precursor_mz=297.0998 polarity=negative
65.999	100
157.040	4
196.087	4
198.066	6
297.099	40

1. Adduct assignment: [M-H]-
2. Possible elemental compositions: C15H14N4O3 (+1.6 ppm), C12H20F2O4S (+6.8 ppm), C11H20ClFN2O4 (-8.3 ppm); 37 CHNOPSFCl formulas within 10 ppm
3. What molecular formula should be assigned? C15H14N4O3
4. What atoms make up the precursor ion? C15H13N4O3-
5. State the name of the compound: 3-methoxy-N-(3-methyl-1-phenyl-1H-pyrazol-4-yl)-1,2-oxazole-5-carboxamide
6. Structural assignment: COc1cc(C(=O)Nc2cn(-c3ccccc3)nc2C)on1
7. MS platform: Bruker timsTOF Pro 2
8. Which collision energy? 20/40/60 eV combined
9. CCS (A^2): 175.2
